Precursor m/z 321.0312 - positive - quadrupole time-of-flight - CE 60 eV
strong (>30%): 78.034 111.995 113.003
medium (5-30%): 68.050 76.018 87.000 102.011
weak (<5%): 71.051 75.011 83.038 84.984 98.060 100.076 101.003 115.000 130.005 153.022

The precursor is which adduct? [M+H]+
State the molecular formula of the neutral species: C11H13ClN2O5S
What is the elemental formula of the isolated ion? C11H14ClN2O5S+
Note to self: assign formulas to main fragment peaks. 111.995 C5H3ClN+, 98.060 C5H8NO+, 78.034 C5H4N+, 76.018 C5H2N+, 68.050 C4H6N+
Which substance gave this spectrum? (2S,4R)-1-[(5-chloropyridin-3-yl)sulfonyl]-4-methoxypyrrolidine-2-carboxylic acid
Output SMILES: COC1CC(C(=O)O)N(S(=O)(=O)c2cncc(Cl)c2)C1
